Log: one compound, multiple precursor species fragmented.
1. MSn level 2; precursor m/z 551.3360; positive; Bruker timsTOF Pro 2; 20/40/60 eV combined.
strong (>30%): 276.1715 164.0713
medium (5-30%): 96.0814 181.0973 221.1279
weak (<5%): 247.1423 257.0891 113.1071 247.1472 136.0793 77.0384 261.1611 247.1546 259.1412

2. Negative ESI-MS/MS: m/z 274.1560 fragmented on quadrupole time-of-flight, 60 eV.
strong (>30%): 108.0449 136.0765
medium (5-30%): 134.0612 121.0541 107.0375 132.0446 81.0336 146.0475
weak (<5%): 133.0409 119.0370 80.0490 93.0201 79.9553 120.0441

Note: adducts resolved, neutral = 275.1644 from 551.3360 as [2M+H]+, 275.1633 from 274.1560 as [M-H]-.
1. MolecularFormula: C15H21N3O2
2. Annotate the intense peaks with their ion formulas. from the [2M+H]+ precursor, 276.1715 C15H22N3O2+; 221.1279 C12H17N2O2+; 181.0973 C9H13N2O2+; 164.0713 C9H10NO2+; 96.0814 C6H10N+
3. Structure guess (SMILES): CCc1nc(O)c(C(=O)NC2CC3(C2)CC3N)cc1C
